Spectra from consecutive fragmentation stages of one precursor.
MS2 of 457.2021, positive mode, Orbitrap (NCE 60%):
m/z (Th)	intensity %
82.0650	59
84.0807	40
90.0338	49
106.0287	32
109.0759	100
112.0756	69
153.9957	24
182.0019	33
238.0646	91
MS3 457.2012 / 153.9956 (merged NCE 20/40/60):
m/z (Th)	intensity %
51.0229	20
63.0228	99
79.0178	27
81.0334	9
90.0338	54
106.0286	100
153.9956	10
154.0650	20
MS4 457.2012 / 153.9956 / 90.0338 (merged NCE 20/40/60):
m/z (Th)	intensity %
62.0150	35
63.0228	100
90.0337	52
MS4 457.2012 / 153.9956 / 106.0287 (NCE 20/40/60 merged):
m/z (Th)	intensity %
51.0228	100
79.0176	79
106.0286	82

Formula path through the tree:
C22H29N6O3S+, minus C16H25N5O gives C6H4NO2S+, minus O2S gives C6H4N+
C22H29N6O3S+, minus C16H25N5O gives C6H4NO2S+, minus OS gives C6H4NO+
Adduct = [M+H]+
Formula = C22H28N6O3S
Smiles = C1(C(=O)NCc2cccnc2)CCN(S(=O)(=O)c2ccc3c(c2)nnn3C(C)CC)CC1
Name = 1-{[1-(BUTAN-2-YL)-1H-1,2,3-BENZOTRIAZOL-5-YL]SULFONYL}-N-[(PYRIDIN-3-YL)METHYL]PIPERIDINE-4-CARBOXAMIDE
